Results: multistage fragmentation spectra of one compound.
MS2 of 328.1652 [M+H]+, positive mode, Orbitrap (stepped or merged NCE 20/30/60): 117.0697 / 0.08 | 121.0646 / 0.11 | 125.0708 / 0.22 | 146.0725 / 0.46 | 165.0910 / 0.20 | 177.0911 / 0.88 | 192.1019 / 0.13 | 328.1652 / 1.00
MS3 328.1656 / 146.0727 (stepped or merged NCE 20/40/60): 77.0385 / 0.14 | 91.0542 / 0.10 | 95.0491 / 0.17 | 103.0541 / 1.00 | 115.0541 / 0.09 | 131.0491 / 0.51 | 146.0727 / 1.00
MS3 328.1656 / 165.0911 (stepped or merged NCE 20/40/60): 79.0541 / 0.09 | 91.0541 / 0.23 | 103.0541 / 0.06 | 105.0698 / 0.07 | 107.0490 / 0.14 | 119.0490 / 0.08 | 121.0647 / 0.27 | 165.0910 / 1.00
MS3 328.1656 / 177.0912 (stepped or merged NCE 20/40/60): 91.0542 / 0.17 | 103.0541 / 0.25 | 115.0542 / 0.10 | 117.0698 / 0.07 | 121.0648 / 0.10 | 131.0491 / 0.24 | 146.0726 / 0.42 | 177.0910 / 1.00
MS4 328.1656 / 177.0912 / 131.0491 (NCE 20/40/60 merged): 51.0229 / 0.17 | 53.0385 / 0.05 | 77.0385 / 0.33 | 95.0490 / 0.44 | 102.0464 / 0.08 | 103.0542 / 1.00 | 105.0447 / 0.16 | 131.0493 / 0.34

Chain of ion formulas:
C18H22N3O3+, minus C8H12N3O2 gives C10H10O+
C18H22N3O3+, minus C8H9N3O gives C10H13O2+
C18H22N3O3+, minus C7H9N3O gives C11H13O2+, minus C2H6O gives C9H7O+
Candidate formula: C18H21N3O3
Best-matching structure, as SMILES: COc1cc2c(cc1OC)CN(C(=O)c1nc(C)cc(C)n1)CC2
